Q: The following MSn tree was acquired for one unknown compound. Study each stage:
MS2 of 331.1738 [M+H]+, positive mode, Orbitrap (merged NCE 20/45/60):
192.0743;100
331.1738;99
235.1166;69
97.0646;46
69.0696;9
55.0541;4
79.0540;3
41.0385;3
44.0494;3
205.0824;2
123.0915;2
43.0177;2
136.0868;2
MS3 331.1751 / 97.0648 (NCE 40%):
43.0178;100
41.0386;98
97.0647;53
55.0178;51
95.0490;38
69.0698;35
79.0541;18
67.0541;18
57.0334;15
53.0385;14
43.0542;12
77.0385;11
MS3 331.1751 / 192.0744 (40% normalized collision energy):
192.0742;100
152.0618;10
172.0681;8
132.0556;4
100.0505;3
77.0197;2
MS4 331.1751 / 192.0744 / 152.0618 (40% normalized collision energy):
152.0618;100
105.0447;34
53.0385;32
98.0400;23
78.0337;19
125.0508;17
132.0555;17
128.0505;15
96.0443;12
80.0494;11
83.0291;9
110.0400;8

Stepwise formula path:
C15H22F3N4O+, minus C9H13F3N4 gives C6H9O+
C15H22F3N4O+, minus C8H13NO gives C7H9F3N3+, minus F2H2 gives C7H7FN3+
1. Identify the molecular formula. C15H21F3N4O
2. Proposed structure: CN(Cc1nnc2n1CC(C(F)(F)F)CC2)C(=O)C1CC1(C)C
